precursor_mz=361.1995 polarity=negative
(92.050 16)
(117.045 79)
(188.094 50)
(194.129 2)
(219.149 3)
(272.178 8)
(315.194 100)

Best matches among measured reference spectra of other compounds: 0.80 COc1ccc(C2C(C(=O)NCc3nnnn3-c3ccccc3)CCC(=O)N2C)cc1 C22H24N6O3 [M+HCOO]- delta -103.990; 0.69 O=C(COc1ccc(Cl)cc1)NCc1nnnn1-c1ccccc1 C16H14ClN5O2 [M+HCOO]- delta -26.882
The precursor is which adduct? [M+HCOO]-
Formulas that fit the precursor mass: C16H24N6O (+0.4 ppm), C15H28N2O5 (+4.7 ppm), C14H29N4O2P (-4.8 ppm), C18H33ClS (+6.8 ppm); 16 CHNOPSFCl formulas within 10 ppm
Formula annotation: C16H24N6O
What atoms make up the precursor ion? C17H25N6O3-
Assigned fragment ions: 315.194 C16H23N6O-; 188.094 C9H10N5-; 92.050 C6H6N-
Structure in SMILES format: CCC(C)(CC)NC(=O)NC(C)c1nnnn1-c1ccccc1
Identify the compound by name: 3-(3-methylpentan-3-yl)-1-[1-(1-phenyl-1H-1,2,3,4-tetrazol-5-yl)ethyl]urea
MS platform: Bruker timsTOF Pro 2
Which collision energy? 20/40/60 eV combined
Collision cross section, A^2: 180.6
